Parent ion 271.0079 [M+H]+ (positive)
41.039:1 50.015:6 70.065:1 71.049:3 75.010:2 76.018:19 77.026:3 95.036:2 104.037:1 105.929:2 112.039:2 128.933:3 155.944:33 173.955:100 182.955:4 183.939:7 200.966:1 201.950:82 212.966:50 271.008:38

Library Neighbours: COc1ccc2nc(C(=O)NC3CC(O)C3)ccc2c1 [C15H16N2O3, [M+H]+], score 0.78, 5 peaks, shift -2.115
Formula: C10H11BrN2O2
Precursor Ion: C10H12BrN2O2+
Fragments: 212.966 C7H6BrN2O+; 183.939 C6H3BrNO+; 155.944 C5H3BrN+; 76.018 C5H2N+; 50.015 C4H2+
Rdbe: 6
Smiles: O=C(c1ccc(Br)cn1)N1CC(CO)C1
Instrument: Orbitrap ID-X, MSn scans merged into one pseudo-MS2
Collision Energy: stepped or merged NCE 20/30/40/60
